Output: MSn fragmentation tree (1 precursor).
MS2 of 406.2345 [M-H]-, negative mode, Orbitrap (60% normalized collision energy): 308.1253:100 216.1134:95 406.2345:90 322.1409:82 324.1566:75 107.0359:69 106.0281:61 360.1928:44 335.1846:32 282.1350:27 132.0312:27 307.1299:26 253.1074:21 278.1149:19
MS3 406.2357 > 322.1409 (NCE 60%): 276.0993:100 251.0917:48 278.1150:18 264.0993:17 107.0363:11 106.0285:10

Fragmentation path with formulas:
C22H28N7O- -(C6H12)-> C16H16N7O-
1. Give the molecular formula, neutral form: C22H29N7O
2. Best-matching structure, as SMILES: Cc1cc(N2CCOCC2)ccc1Nc1nc(NC2CCCCC2)c2[nH]cnc2n1
